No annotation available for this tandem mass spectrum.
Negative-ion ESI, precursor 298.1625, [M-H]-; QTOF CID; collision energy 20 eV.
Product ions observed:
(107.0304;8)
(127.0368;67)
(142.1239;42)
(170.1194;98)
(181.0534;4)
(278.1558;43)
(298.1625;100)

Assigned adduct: [M-H]-. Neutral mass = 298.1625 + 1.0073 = 299.1698 Da.
17 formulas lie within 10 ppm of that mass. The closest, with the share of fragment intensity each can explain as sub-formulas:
C16H23F2NO2 +0.3 ppm, 99%
C9H23F2N7S -2.0 ppm, 54%
C11H21N7O3 -2.7 ppm, 79%
C13H24F3NO3 -3.5 ppm, 54%
C11H26FN3O3S +6.3 ppm, 71%
A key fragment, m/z 278.1558, matches C16H21FNO2- derived from C16H23F2NO2 and has no counterpart in C11H21N7O3.
Fragment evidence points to C16H23F2NO2; deviation +0.3 ppm, 5 rings plus double bonds.
The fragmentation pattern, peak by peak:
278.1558 C16H21FNO2-, loss of hydrogen fluoride (FH)
170.1194 C9H16NO2-, loss of C7H6F2
142.1239 C8H16NO-, loss of C8H6F2O
127.0368 C7H5F2-, loss of C9H17NO2
107.0304 C7H4F-, loss of C9H18FNO2
Putative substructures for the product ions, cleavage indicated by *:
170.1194 *C(=O)NCC(CC)(CC)CCO
142.1239 *NCC(CC)(CC)CCO
127.0368 *c1cc(C)c(F)cc1F
Assigned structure CCC(CC)(CCO)CNC(=O)c1cc(C)c(F)cc1F; molecular formula C16H23F2NO2.
